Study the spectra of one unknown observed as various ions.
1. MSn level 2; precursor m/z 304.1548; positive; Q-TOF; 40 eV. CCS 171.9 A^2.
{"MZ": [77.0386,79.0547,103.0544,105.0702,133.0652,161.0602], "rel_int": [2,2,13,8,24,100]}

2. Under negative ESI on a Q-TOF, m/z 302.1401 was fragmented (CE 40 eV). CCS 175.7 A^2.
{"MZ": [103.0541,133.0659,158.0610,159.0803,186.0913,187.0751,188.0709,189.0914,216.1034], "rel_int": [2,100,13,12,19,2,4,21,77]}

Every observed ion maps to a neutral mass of 303.1475 from 304.1548 as [M+H]+, 303.1474 from 302.1401 as [M-H]-.
FORMULA	C17H21NO4
FRAGMENTS	from the [M-H]- precursor, 216.1034 C13H14NO2-, 188.0709 C11H10NO2-, 186.0913 C12H12NO-, 158.0610 C10H8NO-, 133.0659 C9H9O-
SMILES	CC(CN(C(=O)c1ccc2c(c1)CCOC2)C1CC1)C(=O)O
